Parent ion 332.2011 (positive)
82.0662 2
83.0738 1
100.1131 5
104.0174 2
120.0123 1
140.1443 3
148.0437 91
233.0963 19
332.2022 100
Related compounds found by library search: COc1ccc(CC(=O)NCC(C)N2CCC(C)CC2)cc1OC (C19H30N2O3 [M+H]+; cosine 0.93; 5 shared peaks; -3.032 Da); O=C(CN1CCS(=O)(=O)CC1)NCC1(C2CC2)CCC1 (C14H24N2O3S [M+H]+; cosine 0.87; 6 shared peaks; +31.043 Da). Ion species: [M+H]+. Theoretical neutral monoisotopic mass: 331.1930. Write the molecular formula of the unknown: C15H29N3O3S. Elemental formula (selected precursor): C15H30N3O3S+. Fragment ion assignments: 233.0963 C9H17N2O3S+, 148.0437 C5H10NO2S+, 100.1131 C6H14N+. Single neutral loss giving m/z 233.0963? C6H13N. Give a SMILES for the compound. CC1CCN(C(C)CNC(=O)CN2CCS(=O)(=O)CC2)CC1. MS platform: Bruker timsTOF Pro 2. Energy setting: stepped 20/40/60 eV. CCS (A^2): 182.0.
